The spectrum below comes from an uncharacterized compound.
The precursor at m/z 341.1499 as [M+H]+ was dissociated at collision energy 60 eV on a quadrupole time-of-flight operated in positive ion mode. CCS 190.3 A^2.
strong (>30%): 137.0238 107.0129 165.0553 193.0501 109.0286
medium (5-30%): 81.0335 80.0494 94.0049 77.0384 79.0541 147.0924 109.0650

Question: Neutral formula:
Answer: C19H20N2O4
Question: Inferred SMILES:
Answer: COc1cc(C(=O)N2CCCC2c2ccncc2)cc2c1OCCO2
